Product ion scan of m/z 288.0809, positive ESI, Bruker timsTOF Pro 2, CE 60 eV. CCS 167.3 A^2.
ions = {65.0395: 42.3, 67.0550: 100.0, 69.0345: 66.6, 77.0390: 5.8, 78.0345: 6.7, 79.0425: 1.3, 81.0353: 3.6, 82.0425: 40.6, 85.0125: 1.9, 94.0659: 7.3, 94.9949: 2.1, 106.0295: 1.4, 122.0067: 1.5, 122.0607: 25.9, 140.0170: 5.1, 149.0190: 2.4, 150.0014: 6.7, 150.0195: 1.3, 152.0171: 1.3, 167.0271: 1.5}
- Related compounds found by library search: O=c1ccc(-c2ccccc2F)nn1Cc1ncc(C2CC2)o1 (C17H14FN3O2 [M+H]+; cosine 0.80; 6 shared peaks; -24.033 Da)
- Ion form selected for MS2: [M+H]+
- Suggest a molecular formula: C14H13N3O2S
- What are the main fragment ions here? 150.0014 C7H4NOS+; 122.0607 C7H8NO+; 94.0659 C6H8N+; 78.0345 C5H4N+
- Rings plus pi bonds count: 10
- What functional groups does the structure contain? thiophene; pyrimidine
- Structure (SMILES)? s1cc(C)c2ncn(Cc3ncc(C4CC4)o3)c(=O)c12
